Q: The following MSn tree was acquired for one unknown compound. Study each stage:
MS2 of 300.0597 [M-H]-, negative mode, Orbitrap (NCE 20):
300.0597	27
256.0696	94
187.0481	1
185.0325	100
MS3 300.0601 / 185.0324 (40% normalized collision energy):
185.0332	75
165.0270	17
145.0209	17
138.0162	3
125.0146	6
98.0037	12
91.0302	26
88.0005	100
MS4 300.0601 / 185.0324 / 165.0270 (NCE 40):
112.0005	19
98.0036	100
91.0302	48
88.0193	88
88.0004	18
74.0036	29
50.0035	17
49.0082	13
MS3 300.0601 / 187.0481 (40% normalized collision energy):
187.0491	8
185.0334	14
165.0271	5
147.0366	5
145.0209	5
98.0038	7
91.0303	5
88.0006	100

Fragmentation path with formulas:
C12H9F3N3O3-, minus C4H5NO3 gives C8H4F3N2-, minus FH gives C8H3F2N2-
C12H9F3N3O3-, minus C4H3NO3 gives C8H6F3N2-
1. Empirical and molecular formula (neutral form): C12H10F3N3O3
2. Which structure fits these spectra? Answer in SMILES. CC(NC(=O)c1ccn2cc(C(F)(F)F)nc2c1)C(=O)O
